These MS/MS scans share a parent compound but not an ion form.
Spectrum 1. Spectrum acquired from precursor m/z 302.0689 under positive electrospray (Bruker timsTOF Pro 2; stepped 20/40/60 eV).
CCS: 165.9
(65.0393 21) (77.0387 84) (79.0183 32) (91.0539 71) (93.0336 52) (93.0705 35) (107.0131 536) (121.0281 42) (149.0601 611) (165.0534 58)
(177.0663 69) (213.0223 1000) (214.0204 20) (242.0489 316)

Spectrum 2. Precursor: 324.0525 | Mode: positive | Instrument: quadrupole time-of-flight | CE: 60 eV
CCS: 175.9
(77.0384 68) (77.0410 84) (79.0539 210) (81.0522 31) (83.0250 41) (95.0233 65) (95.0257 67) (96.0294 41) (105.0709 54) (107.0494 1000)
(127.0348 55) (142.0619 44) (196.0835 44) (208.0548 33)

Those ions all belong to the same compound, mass 301.0616 from 302.0689 as [M+H]+, 301.0633 from 324.0525 as [M+Na]+.
Determine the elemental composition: C12H15NO6S
Q: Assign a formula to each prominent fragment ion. from the [M+H]+ precursor, 242.0489 C10H12NO4S+; 213.0223 C9H9O4S+; 149.0601 C9H9O2+; 107.0131 C6H3O2+; 77.0387 C6H5+
Structure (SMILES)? O=C(O)CCNS(=O)(=O)c1ccc2c(c1)OCCCO2
Which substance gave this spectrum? 3-(3,4-dihydro-2H-1,5-benzodioxepine-7-sulfonamido)propanoic acid
